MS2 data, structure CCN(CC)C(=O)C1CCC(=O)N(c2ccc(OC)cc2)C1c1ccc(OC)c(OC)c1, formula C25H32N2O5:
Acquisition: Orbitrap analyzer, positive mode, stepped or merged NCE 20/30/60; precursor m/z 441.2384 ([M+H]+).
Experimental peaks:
strong (>30%): 203.0704 [C12H11O3+] 245.0808 [C14H13O4+]
medium (5-30%): 318.1700 [C18H24NO4+] 368.1491 [C21H22NO5+] 272.1284 [C16H18NO3+]
weak (<5%): 72.0442 [C3H6NO+] 134.0599 [C8H8NO+] 441.2378 [C25H33N2O5+] 100.0755 [C5H10NO+] 294.1604 74.0962 [C4H12N+] 99.0915
